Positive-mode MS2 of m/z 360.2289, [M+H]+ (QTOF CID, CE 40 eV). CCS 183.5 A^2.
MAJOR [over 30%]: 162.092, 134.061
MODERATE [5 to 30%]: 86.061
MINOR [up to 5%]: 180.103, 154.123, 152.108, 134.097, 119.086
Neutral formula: C20H29N3O3
Which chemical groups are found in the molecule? amide, piperidine
SMILES: n1(C)ccc(C(=O)N2CCC(C3CCC(C(N)=O)O3)CC2)c1C1CCC1
Common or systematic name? (2R,5S)-5-[1-(2-cyclobutyl-1-methyl-1H-pyrrole-3-carbonyl)piperidin-4-yl]oxolane-2-carboxamide
